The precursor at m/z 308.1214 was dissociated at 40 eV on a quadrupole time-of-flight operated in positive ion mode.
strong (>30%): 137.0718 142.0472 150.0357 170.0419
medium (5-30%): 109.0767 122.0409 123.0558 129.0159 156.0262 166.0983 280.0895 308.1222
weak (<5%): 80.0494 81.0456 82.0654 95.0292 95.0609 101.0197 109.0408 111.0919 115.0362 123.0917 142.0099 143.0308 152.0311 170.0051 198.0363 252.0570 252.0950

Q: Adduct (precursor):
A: [M+H]+
Q: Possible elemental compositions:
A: C10H18F5N3S (-0.1 ppm), C8H15F2N9S (+0.7 ppm), C15H15F2N3O2 (+2.9 ppm), C8H20F3N5S2 (+9.4 ppm); 36 CHNOPSFCl formulas within 10 ppm
Q: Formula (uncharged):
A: C15H15F2N3O2
Q: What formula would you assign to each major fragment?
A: 170.0419 C8H6F2NO+, 156.0262 C7H4F2NO+, 142.0472 C7H6F2N+
Q: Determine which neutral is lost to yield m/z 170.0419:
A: C7H10N2O
Q: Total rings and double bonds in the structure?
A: 9
Q: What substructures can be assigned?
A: amide; benzene ring; pyrazole; aryl fluoride
Q: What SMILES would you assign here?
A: CCc1cc(C(=O)N2CCOc3c2ccc(F)c3F)n(C)n1
